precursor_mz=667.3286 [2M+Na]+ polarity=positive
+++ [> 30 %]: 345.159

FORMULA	C17H23FN2O3
INSTRUMENT	Bruker timsTOF Pro 2
COLLISION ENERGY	20 eV
CCS	258.8
